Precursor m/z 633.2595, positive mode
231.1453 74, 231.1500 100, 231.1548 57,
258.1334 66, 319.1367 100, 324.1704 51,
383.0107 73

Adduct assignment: [2M+H]+
Formula: C17H20N2O2S
Precursor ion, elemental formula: C34H41N4O4S2+
What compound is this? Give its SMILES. CCc1cc(C(=O)N2CCC(c3nccs3)CC2)ccc1O
Instrument: Bruker timsTOF Pro 2
Collision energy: 40 eV
